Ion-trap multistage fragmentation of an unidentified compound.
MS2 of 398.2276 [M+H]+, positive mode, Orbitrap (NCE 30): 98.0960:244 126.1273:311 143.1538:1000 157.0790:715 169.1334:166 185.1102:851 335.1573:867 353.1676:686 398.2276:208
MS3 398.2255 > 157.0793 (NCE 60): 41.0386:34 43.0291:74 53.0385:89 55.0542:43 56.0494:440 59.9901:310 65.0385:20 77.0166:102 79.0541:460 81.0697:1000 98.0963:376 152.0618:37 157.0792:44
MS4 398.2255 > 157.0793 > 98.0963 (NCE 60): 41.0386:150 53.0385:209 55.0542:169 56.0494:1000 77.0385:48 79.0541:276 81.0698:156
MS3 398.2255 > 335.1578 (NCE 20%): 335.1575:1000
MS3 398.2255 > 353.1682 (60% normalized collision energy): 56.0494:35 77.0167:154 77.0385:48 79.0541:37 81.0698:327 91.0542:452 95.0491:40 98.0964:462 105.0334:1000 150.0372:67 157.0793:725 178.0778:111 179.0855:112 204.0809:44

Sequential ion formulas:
C23H32N3OS+ -(C16H19NO)-> C7H13N2S+ -(CHNS)-> C6H12N+
C23H32N3OS+ -(C2H9NO)-> C21H23N2S+
C23H32N3OS+ -(C2H7N)-> C21H25N2OS+
formula	C23H31N3OS
smiles	CN(C)C1CCCCC1NC(=S)NC(c1ccccc1)C(O)c1ccccc1
